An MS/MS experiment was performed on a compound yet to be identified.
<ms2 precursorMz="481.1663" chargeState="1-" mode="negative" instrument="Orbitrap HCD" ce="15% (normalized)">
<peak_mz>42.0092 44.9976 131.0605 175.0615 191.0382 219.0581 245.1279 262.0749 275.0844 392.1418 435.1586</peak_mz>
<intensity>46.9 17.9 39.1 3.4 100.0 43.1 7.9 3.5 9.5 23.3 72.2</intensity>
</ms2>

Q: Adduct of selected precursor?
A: [M+HCOO]-
Q: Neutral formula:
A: C22H24N6O2S
Q: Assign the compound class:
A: Azoles / Tetrazoles
Q: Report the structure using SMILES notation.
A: COc1ccc2c(CCNC(=O)C(C)Sc3nnnn3-c3cccc(C)c3)c[nH]c2c1
